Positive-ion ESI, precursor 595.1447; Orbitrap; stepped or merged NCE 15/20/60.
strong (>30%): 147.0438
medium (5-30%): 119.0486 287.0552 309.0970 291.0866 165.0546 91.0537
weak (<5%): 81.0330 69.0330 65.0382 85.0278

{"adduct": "[M+H]+", "candidate_formulas": "C30H26O13 (+0.1 ppm), C20H32F2N2O12S2 (+1.6 ppm), C19H35Cl2F3N2O9S (-3.1 ppm), C38H24FO4P (-3.7 ppm); 477 CHNOPSFCl formulas within 5 ppm", "formula": "C30H26O13", "rdbe": "18", "class": "Phenylpropanoids and polyketides > Flavonoids > Flavonoid glycosides", "np_class": "Shikimates and Phenylpropanoids; Flavonoids; Flavonols", "groups": "ester; phenol; alcohol; glycoside; benzene ring", "name": "Tiliroside", "smiles": "c1(-c2ccc(O)cc2)oc2cc(O)cc(O)c2c(=O)c1OC1OC(COC(=O)C=Cc2ccc(O)cc2)C(O)C(O)C1O", "reported_from": "Quercus ilex, Phlomoides spectabilis, among others"}
